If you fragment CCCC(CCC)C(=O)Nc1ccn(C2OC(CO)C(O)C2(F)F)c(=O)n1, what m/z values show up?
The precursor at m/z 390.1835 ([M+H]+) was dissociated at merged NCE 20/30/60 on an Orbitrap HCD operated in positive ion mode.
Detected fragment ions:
S [30-100%]: [57.0698 [C4H9+] 112.0504 [C4H6N3O+] 264.0795 [C9H12F2N3O4+]]
M [5-30%]: [238.1555 [C12H20N3O2+] 390.1840 [C17H26F2N3O5+]]
W [0-5%]: [41.0385 [C3H5+] 95.0238 [C4H3N2O+] 99.1167 [C7H15+]]
